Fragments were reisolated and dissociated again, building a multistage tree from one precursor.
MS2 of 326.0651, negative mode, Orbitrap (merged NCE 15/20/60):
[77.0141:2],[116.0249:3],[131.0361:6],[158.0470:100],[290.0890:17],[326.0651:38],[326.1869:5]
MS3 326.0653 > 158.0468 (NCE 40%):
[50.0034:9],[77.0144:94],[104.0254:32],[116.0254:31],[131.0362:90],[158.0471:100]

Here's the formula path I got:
C12H13ClN5O4- -(C5H9ClO4)-> C7H4N5-
- Which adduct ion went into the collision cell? [M+Cl]-
- Formula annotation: C12H13N5O4
- What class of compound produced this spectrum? Nucleosides, nucleotides, and analogues / Pyrrolopyrimidine nucleosides and nucleotides
- Translate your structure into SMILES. n1cnc(N)c2c(C#N)cn(C3OC(CO)C(O)C3O)c12
- Any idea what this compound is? Toyocamycin
